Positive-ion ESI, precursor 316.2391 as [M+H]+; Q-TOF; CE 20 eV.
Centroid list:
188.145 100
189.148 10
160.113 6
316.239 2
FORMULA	C19H29N3O
NAME	1-({2-[(1-cyclobutylethyl)amino]phenyl}methyl)piperidine-3-carboxamide
SMILES	CC(Nc1ccccc1CN1CCCC(C(N)=O)C1)C1CCC1
